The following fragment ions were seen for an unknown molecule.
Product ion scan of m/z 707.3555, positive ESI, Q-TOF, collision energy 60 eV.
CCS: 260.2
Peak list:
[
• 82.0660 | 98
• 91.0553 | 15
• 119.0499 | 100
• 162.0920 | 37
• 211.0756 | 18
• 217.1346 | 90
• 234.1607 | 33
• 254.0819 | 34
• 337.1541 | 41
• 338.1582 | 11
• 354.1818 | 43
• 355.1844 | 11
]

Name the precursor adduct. [2M+H]+. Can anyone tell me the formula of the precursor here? C40H47N6O6+. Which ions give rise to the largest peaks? 217.1346 C13H17N2O+; 119.0499 C8H7O+; 82.0660 C5H8N+. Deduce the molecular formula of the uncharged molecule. C20H23N3O3. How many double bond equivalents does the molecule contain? 11. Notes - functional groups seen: amide; primary amine; benzene ring; piperidine. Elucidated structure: NC(=O)c1ccccc1OCc1cccc(C(=O)N2CCC(N)CC2)c1.
